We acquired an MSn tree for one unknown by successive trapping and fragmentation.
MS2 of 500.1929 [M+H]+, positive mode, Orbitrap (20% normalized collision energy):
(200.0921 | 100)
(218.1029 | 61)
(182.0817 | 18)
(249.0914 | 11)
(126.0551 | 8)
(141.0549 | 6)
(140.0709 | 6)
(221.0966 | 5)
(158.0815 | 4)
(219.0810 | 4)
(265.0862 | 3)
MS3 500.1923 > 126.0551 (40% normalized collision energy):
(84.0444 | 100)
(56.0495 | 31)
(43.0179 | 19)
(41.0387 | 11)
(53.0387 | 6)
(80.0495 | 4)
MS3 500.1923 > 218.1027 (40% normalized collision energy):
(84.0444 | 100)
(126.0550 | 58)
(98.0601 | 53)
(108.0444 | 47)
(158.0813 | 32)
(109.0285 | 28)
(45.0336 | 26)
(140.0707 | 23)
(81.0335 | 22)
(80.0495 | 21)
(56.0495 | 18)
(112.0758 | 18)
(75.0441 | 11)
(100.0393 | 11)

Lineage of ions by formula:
C26H30NO9+ -(C20H22O7)-> C6H8NO2+
C26H30NO9+ -(C17H14O4)-> C9H16NO5+
1. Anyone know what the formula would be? C26H29NO9
2. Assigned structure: COCC1OC(OC2OC(=O)C(C(O)c3ccccc3)=C2c2ccccc2)C(NC(C)=O)C(O)C1O
